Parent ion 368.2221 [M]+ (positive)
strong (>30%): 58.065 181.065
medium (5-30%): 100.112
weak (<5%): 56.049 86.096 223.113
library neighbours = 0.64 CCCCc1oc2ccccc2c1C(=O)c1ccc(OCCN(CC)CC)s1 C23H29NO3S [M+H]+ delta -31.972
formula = C23H30NO3+
class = Benzopyrans / 1-benzopyrans
smiles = CC(C)[N+](C)(CCOC(=O)C1c2ccccc2Oc2ccccc21)C(C)C
name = propantheline
instrument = Orbitrap ID-X
collision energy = NCE 60
